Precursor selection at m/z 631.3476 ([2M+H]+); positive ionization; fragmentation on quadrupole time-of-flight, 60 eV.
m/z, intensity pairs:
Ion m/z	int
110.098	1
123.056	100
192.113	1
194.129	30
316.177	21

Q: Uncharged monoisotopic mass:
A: 315.1695
Q: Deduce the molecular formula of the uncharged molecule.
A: C16H21N5O2
Q: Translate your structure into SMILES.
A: Cc1noc(C23CCCC2CN(C(=O)c2n[nH]c(C)c2C)C3)n1
